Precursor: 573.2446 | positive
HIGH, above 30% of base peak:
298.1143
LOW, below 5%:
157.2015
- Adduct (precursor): [2M+Na]+
- Neutral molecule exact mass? 275.1270
- Write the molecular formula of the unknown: C14H17N3O3
- Instrument: Bruker timsTOF Pro 2
- CE: 20 eV
- CCS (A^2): 238.8
